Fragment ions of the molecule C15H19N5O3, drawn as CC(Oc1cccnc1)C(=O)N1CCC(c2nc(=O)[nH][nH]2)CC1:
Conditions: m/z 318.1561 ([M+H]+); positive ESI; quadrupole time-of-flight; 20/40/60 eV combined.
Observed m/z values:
- 82.066 | 6 "C5H8N+",
- 96.045 | 47 "C5H6NO+",
- 138.067 | 6 "C6H8N3O+",
- 152.083 | 3 "C7H10N3O+",
- 167.094 | 20 "C7H11N4O+",
- 169.109 | 14 "C7H13N4O+",
- 195.125 | 18 "C9H15N4O+",
- 223.120 | 16 "C10H15N4O2+",
- 318.156 | 100 "C15H20N5O3+"
